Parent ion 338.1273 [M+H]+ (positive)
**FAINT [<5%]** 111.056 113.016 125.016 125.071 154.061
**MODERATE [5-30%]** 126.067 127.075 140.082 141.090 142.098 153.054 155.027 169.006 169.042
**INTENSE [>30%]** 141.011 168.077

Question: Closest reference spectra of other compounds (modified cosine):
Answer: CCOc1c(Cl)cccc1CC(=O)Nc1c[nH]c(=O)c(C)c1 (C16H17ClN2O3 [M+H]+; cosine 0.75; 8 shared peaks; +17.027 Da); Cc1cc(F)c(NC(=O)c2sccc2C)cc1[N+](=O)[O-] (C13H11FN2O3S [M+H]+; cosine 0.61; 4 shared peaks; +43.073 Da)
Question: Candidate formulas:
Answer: C16H20ClN3O3 (+2.1 ppm), C13H20FNO8 (+8.1 ppm), C20H20NO2P (-9.3 ppm); 62 CHNOPSFCl formulas within 10 ppm
Question: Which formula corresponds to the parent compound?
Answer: C16H20ClN3O3
Question: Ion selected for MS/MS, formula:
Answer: C16H21ClN3O3+
Question: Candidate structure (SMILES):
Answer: O(C)c1c(NC(=O)Cc2cccc(Cl)c2OCC)c(C)nn1C
Question: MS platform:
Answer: Bruker timsTOF Pro 2
Question: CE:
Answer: 40 eV
Question: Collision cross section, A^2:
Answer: 176.9
